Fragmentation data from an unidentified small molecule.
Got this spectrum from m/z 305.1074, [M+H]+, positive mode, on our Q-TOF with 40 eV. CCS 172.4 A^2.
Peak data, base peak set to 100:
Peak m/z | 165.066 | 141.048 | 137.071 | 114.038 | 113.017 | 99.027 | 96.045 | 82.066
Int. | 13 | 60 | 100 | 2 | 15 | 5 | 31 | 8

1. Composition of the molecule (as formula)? C14H16N4O2S
2. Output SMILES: Cc1nc(C)c(CC(=O)Nc2nc(C3CC3)cs2)c(=O)[nH]1
